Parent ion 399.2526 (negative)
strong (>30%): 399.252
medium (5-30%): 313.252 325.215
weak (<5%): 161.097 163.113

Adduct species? [M-H]-. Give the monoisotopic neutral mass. 400.2614. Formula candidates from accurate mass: C19H37N4O3P (-1.1 ppm), C23H38F2OS (-3.2 ppm), C13H37ClN10S (-3.3 ppm), C25H36O4 (-3.7 ppm), C13H36N8O4S (+4.6 ppm); 21 CHNOPSFCl formulas within 5 ppm. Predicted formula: C25H36O4. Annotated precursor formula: C25H35O4-. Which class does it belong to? Lipids and lipid-like molecules > Steroids and steroid derivatives > Steroid acids. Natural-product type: Terpenoids / Triterpenoids. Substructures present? carboxylic acid, ketone, steroid-type tetracycle. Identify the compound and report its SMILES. CC(C(=O)O)C1CCC2(C)C3C(=O)C=C4C(CCC(=O)C4(C)C)C3(C)CCC12C. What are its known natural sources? Momordica charantia. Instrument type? Orbitrap ID-X, MSn scans merged into one pseudo-MS2. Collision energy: NCE 20/40/60 merged.
